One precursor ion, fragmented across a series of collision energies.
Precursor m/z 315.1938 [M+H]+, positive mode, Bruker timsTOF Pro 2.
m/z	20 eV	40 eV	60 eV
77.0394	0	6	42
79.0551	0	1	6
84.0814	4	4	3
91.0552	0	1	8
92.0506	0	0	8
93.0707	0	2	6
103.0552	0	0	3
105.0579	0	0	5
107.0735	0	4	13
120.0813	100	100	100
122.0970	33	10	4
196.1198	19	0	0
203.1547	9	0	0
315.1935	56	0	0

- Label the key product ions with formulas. 196.1198 C8H14N5O+, 122.0970 C8H12N+, 120.0813 C8H10N+, 107.0735 C7H9N+, 77.0394 C6H5+
- Based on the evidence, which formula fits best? C16H22N6O
- Translate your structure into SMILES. Cc1ccc(CN2CCCC(n3cnc(C(N)=O)n3)C2)c(C)n1
